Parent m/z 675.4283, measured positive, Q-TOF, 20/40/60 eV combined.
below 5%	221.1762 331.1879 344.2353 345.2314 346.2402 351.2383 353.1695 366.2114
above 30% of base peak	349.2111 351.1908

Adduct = [2M+Na]+
Formula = C17H30N2O4
